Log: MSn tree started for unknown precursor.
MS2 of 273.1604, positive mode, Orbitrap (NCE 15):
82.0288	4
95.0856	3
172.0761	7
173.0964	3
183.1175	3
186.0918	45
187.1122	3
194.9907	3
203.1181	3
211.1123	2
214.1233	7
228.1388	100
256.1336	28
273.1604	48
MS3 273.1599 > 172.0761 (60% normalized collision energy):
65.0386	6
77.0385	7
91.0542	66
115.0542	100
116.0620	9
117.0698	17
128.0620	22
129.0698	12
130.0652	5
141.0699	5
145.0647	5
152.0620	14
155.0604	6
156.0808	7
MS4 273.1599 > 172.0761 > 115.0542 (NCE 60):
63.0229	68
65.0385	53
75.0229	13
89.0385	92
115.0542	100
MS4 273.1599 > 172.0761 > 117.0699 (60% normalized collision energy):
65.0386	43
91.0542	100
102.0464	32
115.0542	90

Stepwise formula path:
C16H21N2O2+ -(C5H11NO)-> C11H10NO+ -(C2H3NO)-> C9H7+
C16H21N2O2+ -(C5H11NO)-> C11H10NO+ -(C2HNO)-> C9H9+
Question: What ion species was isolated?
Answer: [M+H-H2O]+
Question: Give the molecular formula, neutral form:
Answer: C16H22N2O3
Question: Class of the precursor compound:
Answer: Lipids and lipid-like molecules > Fatty Acyls > Fatty amides
Question: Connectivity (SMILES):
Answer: CC(=CC=CC=CCc1cnco1)C(O)C(C)(C)C(N)=O
Question: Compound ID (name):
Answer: Phthoxazolin
